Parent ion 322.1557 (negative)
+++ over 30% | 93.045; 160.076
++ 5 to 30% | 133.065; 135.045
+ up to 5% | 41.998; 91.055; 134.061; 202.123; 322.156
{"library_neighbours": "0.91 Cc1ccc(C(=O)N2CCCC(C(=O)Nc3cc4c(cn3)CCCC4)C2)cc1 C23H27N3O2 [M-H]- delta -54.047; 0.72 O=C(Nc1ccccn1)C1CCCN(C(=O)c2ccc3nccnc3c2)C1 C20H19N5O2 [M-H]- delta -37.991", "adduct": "[M-H]-", "formula": "C19H21N3O2", "groups": "amide; benzene ring; pyridine; piperidine", "smiles": "Cc1ccc(C(=O)N2CCCC(C(=O)Nc3ccncc3)C2)cc1", "instrument": "Orbitrap ID-X", "collision_energy": "45% (normalized)"}
